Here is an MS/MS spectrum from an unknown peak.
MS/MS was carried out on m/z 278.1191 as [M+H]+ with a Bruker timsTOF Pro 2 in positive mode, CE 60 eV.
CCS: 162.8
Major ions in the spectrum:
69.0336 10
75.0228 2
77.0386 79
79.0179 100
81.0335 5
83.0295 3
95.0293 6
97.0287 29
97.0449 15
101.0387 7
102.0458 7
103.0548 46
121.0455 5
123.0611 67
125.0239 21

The [M+H]+ assignment implies a neutral mass of 278.1191 - 1.0073 = 277.1118 Da.
For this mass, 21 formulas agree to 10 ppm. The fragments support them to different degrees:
C8H16FN7OS -1.0 ppm, 98%
C15H16FNO3 +1.5 ppm, 100%
C10H17ClFN5O +4.5 ppm, 97%
C9H17FN5O2P +5.2 ppm, 98%
C8H13F2N7O2 +7.0 ppm, 98%
Same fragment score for C15H16FNO3 and C8H13F2N7O2; reported formula C15H16FNO3 (error +1.5 ppm, RDBE 8).
Here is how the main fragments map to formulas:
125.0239 C6H5O3+, loss of C9H12FN
123.0611 C8H8F+, loss of C7H9NO3
102.0458 C8H6+, loss of C7H11FNO3
101.0387 C8H5+, loss of C7H12FNO3
97.0449 C6H6F+, loss of C9H11NO3
97.0287 C5H5O2+, loss of C10H12FNO
79.0179 C5H3O+, loss of C10H14FNO2
77.0386 C6H5+, loss of C9H12FNO3; phenyl
69.0336 C4H5O+, loss of C11H12FNO2
Our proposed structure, Cc1ccc(F)c(CN(C)Cc2ccc(C(=O)O)o2)c1, matches the formula C15H16FNO3.
